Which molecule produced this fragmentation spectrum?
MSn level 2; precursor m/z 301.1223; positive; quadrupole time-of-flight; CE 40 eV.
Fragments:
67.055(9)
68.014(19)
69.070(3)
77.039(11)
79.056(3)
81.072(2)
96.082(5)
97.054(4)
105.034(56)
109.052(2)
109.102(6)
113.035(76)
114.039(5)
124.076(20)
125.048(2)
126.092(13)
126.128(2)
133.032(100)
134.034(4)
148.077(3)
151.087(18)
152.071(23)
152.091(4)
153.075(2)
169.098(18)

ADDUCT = [M+H]+
NEUTRAL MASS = 300.1144
FORMULA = C13H20N2O4S
SMILES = CCC(C)c1cc(C(=O)NC2CCS(=O)(=O)CC2)on1
